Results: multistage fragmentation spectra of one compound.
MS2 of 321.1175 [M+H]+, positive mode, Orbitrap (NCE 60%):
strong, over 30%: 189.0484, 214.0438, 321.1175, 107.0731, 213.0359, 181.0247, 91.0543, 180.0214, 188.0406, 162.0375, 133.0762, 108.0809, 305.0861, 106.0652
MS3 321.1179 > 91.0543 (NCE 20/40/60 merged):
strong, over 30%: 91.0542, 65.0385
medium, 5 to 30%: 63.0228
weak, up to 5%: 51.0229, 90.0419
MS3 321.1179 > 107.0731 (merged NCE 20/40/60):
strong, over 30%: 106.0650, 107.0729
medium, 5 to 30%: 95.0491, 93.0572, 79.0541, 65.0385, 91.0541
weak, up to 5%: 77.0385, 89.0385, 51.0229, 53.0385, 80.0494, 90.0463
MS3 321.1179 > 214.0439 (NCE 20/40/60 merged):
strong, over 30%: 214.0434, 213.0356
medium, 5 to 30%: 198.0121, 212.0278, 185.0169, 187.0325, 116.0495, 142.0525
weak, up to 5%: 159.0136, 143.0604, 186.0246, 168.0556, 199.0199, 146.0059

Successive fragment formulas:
C18H17N4S+ -(C11H10N4S)-> C7H7+
C18H17N4S+ -(C11H8N3S)-> C7H9N+
C18H17N4S+ -(C7H9N)-> C11H8N3S+
Formula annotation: C18H16N4S. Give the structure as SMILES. Cc1cccc(Nc2ncnc3c2sc2c(C)cc(C)nc23)c1.
